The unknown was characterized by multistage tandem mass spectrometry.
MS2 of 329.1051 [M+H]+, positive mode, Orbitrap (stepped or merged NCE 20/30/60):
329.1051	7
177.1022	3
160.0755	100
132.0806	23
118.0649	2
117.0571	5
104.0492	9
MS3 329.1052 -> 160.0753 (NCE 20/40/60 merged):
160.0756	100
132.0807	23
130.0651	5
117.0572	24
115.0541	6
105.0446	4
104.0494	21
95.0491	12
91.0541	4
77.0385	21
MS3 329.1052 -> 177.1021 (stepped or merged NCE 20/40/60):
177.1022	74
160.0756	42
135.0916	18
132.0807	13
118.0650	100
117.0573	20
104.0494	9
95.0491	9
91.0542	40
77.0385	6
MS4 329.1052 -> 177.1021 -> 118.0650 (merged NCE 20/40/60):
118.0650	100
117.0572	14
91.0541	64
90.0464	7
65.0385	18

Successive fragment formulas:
C18H18ClN2O2+ -(C8H8ClNO)-> C10H10NO+
C18H18ClN2O2+ -(C8H5ClO)-> C10H13N2O+ -(C2H5NO)-> C8H8N+
formula	C18H17ClN2O2
smiles	c1cccc(N2CC(NC(=O)Cc3ccc(Cl)cc3)CC2=O)c1
